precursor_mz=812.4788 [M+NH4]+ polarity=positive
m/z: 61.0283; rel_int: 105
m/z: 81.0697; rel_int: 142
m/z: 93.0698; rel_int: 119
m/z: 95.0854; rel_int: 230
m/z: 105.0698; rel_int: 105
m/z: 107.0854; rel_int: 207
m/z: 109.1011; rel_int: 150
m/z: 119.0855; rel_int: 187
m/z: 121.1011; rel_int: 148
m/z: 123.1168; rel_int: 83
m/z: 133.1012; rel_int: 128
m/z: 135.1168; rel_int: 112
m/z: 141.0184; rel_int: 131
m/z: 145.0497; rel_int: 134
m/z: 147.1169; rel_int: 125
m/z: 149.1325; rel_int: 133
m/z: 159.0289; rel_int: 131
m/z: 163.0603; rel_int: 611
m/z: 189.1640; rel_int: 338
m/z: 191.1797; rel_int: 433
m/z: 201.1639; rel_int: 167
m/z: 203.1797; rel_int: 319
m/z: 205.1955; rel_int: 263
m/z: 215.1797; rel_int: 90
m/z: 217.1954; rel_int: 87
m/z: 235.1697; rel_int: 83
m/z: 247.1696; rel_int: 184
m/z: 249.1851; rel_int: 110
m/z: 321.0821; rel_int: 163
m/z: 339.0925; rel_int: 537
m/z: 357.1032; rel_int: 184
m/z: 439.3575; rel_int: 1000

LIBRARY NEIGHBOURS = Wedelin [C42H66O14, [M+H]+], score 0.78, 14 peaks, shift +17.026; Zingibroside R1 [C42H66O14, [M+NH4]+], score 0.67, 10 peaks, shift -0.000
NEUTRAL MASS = 794.4453
FORMULA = C42H66O14
CLASS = Terpene glycosides
NP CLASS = Terpenoids / Triterpenoids / Oleanane triterpenoids
NAME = Calenduloside G
SMILES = CC1(C)CCC2(C(=O)O)CCC3(C)C(=CCC4C5(C)CCC(OC6OC(C(=O)O)C(O)C(OC7OC(CO)C(O)C(O)C7O)C6O)C(C)(C)C5CCC43C)C2C1
MAIN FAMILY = Araliaceae
INSTRUMENT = Orbitrap ID-X, MSn scans merged into one pseudo-MS2
COLLISION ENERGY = NCE 15/20/40/60 merged
